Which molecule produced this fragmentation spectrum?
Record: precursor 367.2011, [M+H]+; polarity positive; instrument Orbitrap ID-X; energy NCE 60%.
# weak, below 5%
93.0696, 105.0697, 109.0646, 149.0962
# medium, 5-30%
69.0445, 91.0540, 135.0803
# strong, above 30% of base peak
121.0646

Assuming [M+H]+, what neutral mass results? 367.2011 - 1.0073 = 366.1938 Da.
Against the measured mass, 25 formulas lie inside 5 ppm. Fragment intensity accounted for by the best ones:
C12H24F2N8O3 -0.3 ppm, 100%
C17H27ClN6O +0.9 ppm, 100%
C22H26N2O3 -1.4 ppm, 100%
Result: C22H26N2O3 (-1.4 ppm, RDBE 11). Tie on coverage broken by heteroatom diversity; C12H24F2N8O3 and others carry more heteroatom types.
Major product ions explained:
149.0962 C10H13O+, loss of C12H14N2O2
135.0803 C9H11O+, loss of C13H16N2O2
121.0646 C8H9O+, loss of C14H18N2O2; methoxybenzyl
91.0540 C7H7+, loss of C15H20N2O3; benzyl/tropylium
69.0445 C3H5N2+, loss of C19H22O3
Matched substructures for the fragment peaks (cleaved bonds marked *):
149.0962 *CCCc1ccc(OC)cc1
135.0803 *CCc1ccc(OC)cc1
121.0646 *Cc1ccc(OC)cc1
91.0540 *Cc1ccc(*)cc1
Annotation: COc1ccc(CCCOC(Cn2ccnc2)c2ccc(OC)cc2)cc1, C22H26N2O3
